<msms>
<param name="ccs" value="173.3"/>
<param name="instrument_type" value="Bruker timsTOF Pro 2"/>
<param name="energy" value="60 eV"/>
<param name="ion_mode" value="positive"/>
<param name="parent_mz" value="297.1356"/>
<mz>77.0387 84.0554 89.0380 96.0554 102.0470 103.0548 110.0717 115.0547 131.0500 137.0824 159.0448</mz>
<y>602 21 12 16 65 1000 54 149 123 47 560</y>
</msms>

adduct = [M+H]+
formula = C16H16N4O2
groups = amide, benzene ring, furan
smiles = Cc1c(C(=O)N2CCn3c(C)nnc3C2)oc2ccccc12
